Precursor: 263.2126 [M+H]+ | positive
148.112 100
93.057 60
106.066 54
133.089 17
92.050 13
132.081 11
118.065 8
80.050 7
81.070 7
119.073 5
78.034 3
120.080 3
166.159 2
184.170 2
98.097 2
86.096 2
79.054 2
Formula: C16H26N2O
Fragments: 148.112 C10H14N+; 133.089 C9H11N+; 132.081 C9H10N+; 118.065 C8H8N+; 106.066 C7H8N+; 93.057 C6H7N+; 92.050 C6H6N+; 80.050 C5H6N+
Rdbe: 5
Groups: alcohol; secondary amine; pyridine
Smiles: CC(C)CC(NCC1CCCC1O)c1ccccn1
Instrument: Bruker timsTOF Pro 2
Collision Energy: 40 eV
Ccs: 165.9
